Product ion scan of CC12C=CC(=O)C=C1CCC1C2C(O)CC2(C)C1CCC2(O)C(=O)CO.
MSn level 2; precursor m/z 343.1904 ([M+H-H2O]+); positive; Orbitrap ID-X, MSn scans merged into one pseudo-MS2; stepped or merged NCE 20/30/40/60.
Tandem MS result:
121.065 28
128.062 27
147.080 100
152.062 25
171.080 49
173.096 47
223.112 27
343.190 19
